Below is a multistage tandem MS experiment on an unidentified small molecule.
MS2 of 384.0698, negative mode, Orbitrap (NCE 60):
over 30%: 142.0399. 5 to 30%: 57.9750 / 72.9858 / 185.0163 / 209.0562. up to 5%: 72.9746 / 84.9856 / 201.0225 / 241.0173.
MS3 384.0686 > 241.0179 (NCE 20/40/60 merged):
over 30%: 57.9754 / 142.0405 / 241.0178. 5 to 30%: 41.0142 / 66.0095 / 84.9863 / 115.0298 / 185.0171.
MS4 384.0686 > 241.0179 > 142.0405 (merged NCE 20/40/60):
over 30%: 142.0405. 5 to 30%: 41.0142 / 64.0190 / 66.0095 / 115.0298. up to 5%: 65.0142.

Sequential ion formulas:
C16H14N7OS2- -(C5H9N3S)-> C11H5N4OS-
ADDUCT	[M-H]-
FORMULA	C16H15N7OS2
SMILES	CC(C)c1nnc(NC(=O)CSc2nnc3c(n2)[nH]c2ccccc23)s1
